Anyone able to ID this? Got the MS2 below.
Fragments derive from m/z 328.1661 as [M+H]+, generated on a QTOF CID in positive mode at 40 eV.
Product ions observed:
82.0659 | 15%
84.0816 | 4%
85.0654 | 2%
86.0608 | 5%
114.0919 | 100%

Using [M+H]+, the arithmetic 328.1661 - 1.0073 gives 327.1588 Da for M.
Taking C18H21N3O3 from the 36 candidates at 10 ppm (+1.6 ppm error, RDBE 10).
Interpreting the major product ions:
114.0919 C6H12NO+, loss of C12H10N2O2
86.0608 C4H8NO+, loss of C14H14N2O2
84.0816 C5H10N+, loss of C13H12N2O3
82.0659 C5H8N+, loss of C13H14N2O3
Structure: COC1CCN(Cc2nc(C(=O)N3Cc4ccccc4C3)co2)C1 (C18H21N3O3).
